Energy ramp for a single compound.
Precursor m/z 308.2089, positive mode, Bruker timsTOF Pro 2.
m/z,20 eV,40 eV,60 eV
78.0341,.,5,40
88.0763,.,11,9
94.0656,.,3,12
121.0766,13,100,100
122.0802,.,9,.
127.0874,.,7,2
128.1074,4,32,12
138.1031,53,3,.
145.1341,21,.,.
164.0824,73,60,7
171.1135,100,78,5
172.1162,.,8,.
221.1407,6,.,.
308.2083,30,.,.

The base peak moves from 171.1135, C8H15N2O2+, at the lowest energy to 121.0766, C7H9N2+, at the highest.
- Precursor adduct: [M+H]+
- Neutral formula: C15H25N5O2
- What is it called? 1-[2-(morpholin-4-yl)propyl]-3-{2-[(pyridin-2-yl)amino]ethyl}urea
- Proposed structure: CC(CNC(=O)NCCNc1ccccn1)N1CCOCC1
